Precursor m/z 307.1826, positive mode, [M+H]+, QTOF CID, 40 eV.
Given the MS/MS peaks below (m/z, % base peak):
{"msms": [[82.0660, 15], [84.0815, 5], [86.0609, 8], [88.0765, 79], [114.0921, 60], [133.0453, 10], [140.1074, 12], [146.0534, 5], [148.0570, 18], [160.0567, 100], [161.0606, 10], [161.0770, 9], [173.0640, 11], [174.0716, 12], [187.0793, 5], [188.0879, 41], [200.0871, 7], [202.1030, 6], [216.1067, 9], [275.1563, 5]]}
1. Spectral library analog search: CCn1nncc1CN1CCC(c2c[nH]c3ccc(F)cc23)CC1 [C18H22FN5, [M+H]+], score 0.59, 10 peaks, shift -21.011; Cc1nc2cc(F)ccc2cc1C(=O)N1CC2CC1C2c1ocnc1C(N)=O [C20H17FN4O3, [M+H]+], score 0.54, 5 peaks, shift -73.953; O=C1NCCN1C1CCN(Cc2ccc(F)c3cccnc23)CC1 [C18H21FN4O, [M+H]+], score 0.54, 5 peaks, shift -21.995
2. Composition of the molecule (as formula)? C17H23FN2O2
3. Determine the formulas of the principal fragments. 188.0879 C12H11FN+; 174.0716 C11H9FN+; 160.0567 C10H7FN+; 148.0570 C9H7FN+; 140.1074 C8H14NO+; 114.0921 C6H12NO+; 88.0765 C4H10NO+; 82.0660 C5H8N+
4. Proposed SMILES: COC(CN1CCC(c2c[nH]c3cc(F)ccc23)CC1)OC
